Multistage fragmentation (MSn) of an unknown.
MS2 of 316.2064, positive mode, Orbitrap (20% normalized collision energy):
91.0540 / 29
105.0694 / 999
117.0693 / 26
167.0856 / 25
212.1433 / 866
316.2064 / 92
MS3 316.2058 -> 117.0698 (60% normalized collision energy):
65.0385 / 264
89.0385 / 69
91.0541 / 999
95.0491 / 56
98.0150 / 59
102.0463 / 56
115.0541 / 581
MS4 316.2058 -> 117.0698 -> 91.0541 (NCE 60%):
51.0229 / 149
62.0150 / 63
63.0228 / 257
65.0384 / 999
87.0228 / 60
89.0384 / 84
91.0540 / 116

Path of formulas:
C23H26N+ -(C14H17N)-> C9H9+ -(C2H2)-> C7H7+
Precursor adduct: [M+H]+. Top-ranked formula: C23H25N. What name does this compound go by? fendiline. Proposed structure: CC(NCCC(c1ccccc1)c1ccccc1)c1ccccc1.
